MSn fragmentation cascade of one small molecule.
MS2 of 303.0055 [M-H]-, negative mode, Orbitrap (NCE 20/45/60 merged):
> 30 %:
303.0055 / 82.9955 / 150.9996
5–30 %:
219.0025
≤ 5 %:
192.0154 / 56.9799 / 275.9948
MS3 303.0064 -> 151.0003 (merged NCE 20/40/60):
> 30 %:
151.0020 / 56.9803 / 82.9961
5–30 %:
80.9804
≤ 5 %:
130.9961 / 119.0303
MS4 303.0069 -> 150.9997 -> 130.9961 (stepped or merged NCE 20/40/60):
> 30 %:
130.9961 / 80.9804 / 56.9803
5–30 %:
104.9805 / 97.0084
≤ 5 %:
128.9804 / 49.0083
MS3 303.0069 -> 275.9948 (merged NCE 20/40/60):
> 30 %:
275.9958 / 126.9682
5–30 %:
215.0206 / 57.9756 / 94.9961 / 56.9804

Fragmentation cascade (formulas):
C14H8FN2OS2- -(CHN)-> C13H7FNOS2-
Formula: C14H9FN2OS2
Smiles: O=C(Nc1nc(-c2ccc(F)cc2)cs1)c1cccs1
